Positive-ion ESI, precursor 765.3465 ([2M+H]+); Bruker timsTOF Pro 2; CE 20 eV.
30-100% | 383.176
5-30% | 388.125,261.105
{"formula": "C22H23FN2O3"}
